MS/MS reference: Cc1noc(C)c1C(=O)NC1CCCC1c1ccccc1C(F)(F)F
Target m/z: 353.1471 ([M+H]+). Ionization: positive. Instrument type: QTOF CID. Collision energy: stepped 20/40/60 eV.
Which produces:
82.0296	18
109.0453	3
124.0399	29
141.0667	3
152.0628	5
153.0704	20
159.0422	22
170.0971	8
173.0766	7
190.1034	100
353.1479	7
